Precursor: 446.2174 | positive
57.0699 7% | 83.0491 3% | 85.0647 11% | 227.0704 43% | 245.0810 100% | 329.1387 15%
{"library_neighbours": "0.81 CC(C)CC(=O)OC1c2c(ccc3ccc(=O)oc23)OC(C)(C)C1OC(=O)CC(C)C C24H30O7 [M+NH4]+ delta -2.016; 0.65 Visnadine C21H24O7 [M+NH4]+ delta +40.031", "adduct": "[M+NH4]+", "candidate_formulas": "C24H28O7 (+0.2 ppm), C12H29ClN10O3S (+0.6 ppm), C12H28F4N6O4S (+1.6 ppm), C19H29ClN4O5 (+2.2 ppm), C17H31ClF2N4O2S (+2.7 ppm); 74 CHNOPSFCl formulas within 5 ppm", "formula": "C24H28O7", "precursor_ion": "C24H32NO7+", "class": "Coumarins and derivatives / Pyranocoumarins", "smiles": "c12ccc3c(c1oc(=O)cc2)C(OC(=O)C=C(C)C)C(OC(=O)CC(C)C)C(C)(C)O3", "name": "[8,8-dimethyl-10-(3-methylbut-2-enoyloxy)-2-oxo-9,10-dihydropyrano[2,3-f]chromen-9-yl] 3-methylbutanoate", "reported_from": "Glehnia littoralis", "instrument": "Orbitrap ID-X", "collision_energy": "NCE 30"}
